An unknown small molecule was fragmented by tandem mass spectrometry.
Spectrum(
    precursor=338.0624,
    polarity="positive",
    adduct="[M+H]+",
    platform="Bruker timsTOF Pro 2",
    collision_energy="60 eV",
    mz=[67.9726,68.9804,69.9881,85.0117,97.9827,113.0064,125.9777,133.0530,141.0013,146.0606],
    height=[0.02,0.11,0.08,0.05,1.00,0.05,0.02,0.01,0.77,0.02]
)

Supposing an [M+H]+ ion, M works out to 338.0624 - 1.0073 = 337.0551 Da.
formula_candidates=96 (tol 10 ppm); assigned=C16H16ClNO3S; error=+3.5 ppm; rdbe=9
Here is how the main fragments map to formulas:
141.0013 C6H5O2S+, loss of C10H12ClNO
113.0064 C5H5OS+, loss of C11H12ClNO2
85.0117 C4H5S+, loss of C12H12ClNO3
69.9881 C3H2S+, loss of C13H15ClNO3
68.9804 C3HS+, loss of C13H16ClNO3
Annotation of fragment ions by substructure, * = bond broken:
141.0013 *C(=O)c1cc(OC)cs1
113.0064 *c1cc(OC)cs1
85.0117 *c1csc(*)c1
Output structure COc1csc(C(=O)N2CCCc3c(Cl)ccc(OC)c32)c1, formula C16H16ClNO3S.
